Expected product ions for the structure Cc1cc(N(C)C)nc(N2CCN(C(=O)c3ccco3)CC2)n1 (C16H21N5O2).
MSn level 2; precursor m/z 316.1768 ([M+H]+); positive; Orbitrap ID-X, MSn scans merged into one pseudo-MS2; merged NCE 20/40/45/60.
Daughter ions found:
high, over 30%: 95.0126 [C5H3O2+] 138.0548 [C7H8NO2+] 179.1291 [C9H15N4+] 316.1768 [C16H22N5O2+]
mid, 5 to 30%: 95.0603 [C5H7N2+] 107.0603 [C6H7N2+] 154.0973 164.0705 [C9H10NO2+]
